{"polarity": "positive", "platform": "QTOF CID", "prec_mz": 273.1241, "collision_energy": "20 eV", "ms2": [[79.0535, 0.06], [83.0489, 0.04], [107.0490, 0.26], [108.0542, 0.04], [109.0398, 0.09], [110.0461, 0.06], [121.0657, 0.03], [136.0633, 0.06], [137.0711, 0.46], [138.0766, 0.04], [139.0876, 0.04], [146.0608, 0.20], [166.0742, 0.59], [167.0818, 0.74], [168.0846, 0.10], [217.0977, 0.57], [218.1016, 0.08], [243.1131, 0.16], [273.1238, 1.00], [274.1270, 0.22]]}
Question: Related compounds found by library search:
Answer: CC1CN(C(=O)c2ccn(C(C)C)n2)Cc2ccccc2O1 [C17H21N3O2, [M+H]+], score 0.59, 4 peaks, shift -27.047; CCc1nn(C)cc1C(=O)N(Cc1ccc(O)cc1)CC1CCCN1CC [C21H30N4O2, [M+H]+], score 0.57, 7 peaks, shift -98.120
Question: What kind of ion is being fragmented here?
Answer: [M+H-H2O]+
Question: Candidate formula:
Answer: C15H18N2O4
Question: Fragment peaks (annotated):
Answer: 243.1131 C14H15N2O2+, 217.0977 C12H13N2O2+, 167.0818 C8H11N2O2+, 166.0742 C8H10N2O2+, 137.0711 C7H9N2O+, 110.0461 C5H6N2O+, 109.0398 C5H5N2O+, 107.0490 C7H7O+
Question: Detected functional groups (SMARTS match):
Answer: alcohol; benzene ring
Question: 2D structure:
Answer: OCc1ccc(OCc2nnc(C3CCCOC3)o2)cc1
Question: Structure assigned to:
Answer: (4-{[5-(oxan-3-yl)-1,3,4-oxadiazol-2-yl]methoxy}phenyl)methanol
